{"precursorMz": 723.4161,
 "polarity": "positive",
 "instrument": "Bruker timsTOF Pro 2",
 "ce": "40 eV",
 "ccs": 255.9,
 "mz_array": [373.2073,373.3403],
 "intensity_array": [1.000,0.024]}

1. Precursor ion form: [2M+Na]+
2. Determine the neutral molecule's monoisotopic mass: 350.2140
3. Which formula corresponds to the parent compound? C18H30N4OS
